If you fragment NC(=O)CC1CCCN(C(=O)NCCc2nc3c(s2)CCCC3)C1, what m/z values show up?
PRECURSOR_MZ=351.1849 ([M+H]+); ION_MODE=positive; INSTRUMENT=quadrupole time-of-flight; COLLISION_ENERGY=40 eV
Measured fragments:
- +, ≤ 5 %: 153.061
- ++, 5–30 %: 126.092,143.119,211.072
- +++, > 30 %: 166.069,209.075
